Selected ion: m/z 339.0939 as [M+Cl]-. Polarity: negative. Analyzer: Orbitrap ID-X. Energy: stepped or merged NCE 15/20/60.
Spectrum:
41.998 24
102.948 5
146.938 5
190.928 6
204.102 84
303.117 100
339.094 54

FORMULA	C16H20N2O2S
SMILES	CC(O)(CCc1ccccc1)CNC(=O)Nc1cccs1
